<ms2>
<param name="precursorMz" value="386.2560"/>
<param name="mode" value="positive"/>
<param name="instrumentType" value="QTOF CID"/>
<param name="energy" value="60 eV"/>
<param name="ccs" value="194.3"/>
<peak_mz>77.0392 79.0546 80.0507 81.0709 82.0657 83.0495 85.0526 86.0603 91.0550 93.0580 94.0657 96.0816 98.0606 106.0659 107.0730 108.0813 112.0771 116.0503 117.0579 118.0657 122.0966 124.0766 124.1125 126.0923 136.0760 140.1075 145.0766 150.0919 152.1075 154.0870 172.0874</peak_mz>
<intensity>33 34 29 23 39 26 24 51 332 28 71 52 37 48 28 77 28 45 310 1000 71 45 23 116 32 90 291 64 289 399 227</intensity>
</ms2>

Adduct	[M+H]+
Neutral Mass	385.2478
Precursor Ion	C21H32N5O2+
Fragments	154.0870 C8H12NO2+, 118.0657 C8H8N+, 91.0550 C7H7+
Diagnostic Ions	91.0550 = benzyl/tropylium
Formula	C21H31N5O2
Rdbe	9
Groups	secondary amine; tertiary amine; benzene ring; morpholine
Smiles	Cc1cc(CNCC2(N3CCOCC3)CC(OCC)C2)ccc1-n1cncn1
